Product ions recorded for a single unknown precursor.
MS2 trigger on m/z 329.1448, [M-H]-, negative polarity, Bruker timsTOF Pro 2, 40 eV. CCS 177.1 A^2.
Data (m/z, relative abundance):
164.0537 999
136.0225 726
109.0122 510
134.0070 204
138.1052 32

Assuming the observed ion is [M-H]-, M is 329.1448 + 1.0073 = 330.1521 Da.
Accurate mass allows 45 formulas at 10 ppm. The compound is C17H22N4OS (+2.0 ppm, 9 rings plus double bonds).
Annotated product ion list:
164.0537 C9H10NS-, loss of C8H11N3O
138.1052 C7H12N3-, loss of C10H9NOS
136.0225 C7H6NS-, loss of C10H15N3O
134.0070 C7H4NS-, loss of C10H17N3O
109.0122 C6H5S-, loss of C11H16N4O
Fragment-to-structure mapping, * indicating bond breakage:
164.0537 *NC1CCSc2ccccc21
138.1052 *NCCCc1cn[nH]c1C
109.0122 *Sc1ccccc1*
Final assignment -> 1-(3,4-dihydro-2H-1-benzothiopyran-4-yl)-3-[3-(5-methyl-1H-pyrazol-4-yl)propyl]urea, C17H22N4OS, C(CCc1cn[nH]c1C)NC(=O)NC1CCSc2ccccc21
